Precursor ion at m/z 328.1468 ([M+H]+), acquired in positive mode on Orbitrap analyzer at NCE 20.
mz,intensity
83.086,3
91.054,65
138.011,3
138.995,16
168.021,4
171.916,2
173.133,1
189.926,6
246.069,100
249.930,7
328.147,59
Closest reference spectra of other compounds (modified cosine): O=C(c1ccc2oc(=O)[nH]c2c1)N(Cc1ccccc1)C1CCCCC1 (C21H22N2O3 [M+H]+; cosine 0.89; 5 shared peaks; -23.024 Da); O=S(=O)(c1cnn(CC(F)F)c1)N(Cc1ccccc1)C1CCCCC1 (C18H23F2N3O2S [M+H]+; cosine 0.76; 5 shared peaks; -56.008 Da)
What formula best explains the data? C20H22ClNO
MS2 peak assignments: 246.069 C14H13ClNO+; 168.021 C8H7ClNO+; 138.995 C7H4ClO+; 91.054 C7H7+
SMILES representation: O=C(c1ccc(Cl)cc1)N(Cc1ccccc1)C1CCCCC1
What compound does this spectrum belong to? FPS-ZM1
